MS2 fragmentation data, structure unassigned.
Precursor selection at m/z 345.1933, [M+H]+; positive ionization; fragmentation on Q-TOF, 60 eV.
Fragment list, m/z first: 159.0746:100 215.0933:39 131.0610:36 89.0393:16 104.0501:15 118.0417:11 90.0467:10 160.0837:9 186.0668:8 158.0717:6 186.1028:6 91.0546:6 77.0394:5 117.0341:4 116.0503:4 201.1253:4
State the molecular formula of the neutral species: C18H24N4O3. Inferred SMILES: COCC1CN(C(=O)c2ccc(-n3cncn3)c(C)c2)CC(C)(C)O1.
